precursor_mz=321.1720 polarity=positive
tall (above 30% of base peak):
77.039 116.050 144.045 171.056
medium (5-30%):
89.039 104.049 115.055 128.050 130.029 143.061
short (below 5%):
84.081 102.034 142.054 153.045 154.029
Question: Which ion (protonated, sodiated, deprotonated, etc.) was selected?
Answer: [M+H]+
Question: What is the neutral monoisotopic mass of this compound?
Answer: 320.1637
Question: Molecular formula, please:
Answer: C19H20N4O
Question: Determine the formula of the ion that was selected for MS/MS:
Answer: C19H21N4O+
Question: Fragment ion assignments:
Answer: 171.056 C10H7N2O+, 144.045 C9H6NO+, 130.029 C8H4NO+, 116.050 C8H6N+, 115.055 C9H7+, 104.049 C7H6N+, 89.039 C7H5+, 77.039 C6H5+
Question: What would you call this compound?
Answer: 1-(3-phenyl-1H-pyrazole-4-carbonyl)-4-(1H-pyrrol-1-yl)piperidine
Question: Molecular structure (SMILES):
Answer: O=C(c1c[nH]nc1-c1ccccc1)N1CCC(n2cccc2)CC1
Question: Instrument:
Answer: Bruker timsTOF Pro 2
Question: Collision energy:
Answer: 60 eV
Question: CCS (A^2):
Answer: 178.1
